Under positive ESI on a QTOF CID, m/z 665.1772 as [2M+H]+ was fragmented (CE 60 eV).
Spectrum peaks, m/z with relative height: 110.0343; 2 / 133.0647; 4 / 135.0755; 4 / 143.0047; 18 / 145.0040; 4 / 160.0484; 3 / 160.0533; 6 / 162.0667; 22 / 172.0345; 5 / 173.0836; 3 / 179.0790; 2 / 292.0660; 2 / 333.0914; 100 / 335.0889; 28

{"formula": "C16H14ClFN4O", "smiles": "CN(Cc1ccc(Cl)c(F)c1)C(=O)c1cnc2c(cnn2C)c1"}
